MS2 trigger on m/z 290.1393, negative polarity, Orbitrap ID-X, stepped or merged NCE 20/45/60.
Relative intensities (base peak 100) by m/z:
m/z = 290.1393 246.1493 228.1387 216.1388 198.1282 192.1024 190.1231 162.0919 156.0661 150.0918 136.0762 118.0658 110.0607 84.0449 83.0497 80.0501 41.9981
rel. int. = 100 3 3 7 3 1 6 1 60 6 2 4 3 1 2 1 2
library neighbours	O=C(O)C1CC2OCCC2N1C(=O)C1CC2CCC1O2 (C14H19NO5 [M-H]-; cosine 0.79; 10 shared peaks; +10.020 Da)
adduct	[M-H]-
neutral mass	291.1471
formula	C16H21NO4
fragments	216.1388 C14H18NO-; 190.1231 C12H16NO-; 156.0661 C7H10NO3-
smiles	O=C(O)C1CC2OCCC2N1C(=O)C1CC2C=CC1CC2
